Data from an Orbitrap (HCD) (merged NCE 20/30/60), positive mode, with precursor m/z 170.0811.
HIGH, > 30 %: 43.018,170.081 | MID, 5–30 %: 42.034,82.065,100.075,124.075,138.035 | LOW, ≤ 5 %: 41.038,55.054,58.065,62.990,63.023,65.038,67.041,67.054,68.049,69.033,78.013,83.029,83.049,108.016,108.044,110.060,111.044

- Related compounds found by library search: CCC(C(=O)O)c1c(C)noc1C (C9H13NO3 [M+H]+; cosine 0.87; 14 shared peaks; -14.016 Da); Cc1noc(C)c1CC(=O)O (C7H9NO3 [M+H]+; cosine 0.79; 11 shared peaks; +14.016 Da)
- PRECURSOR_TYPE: [M+H]+
- What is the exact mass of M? 169.0739
- Determine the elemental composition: C8H11NO3
- Equivalents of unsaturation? 4
- In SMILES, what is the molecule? c1(C)noc(C)c1C(C)C(=O)O
